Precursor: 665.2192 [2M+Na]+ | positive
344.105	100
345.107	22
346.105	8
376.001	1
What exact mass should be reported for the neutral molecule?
321.1147
Molecular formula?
C15H19N3O3S
Instrument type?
Bruker timsTOF Pro 2
Collision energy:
40 eV
CCS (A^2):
245.6
